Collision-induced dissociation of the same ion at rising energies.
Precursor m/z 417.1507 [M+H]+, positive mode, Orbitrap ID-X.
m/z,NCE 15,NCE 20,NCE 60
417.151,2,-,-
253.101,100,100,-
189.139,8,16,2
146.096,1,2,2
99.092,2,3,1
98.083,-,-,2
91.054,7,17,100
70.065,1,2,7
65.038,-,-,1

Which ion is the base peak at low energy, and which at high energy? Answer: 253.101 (C12H17N2O2S+) and 91.054 (C7H7+), respectively.
1. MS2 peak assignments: 253.101 C12H17N2O2S+, 91.054 C7H7+
2. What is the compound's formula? C19H21FN6O2S
3. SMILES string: O=S(=O)(Cc1ccccc1)N1CCN(Cc2nnnn2-c2cccc(F)c2)CC1
